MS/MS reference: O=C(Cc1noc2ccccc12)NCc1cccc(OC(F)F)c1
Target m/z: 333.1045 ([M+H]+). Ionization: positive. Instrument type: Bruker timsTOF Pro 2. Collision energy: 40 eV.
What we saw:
strong (>30%): 157.0470 109.0456
medium (5-30%): 107.0501 132.0453
weak (<5%): 83.0293 77.0390 153.0710 247.0865 180.0808 208.0763 220.0762
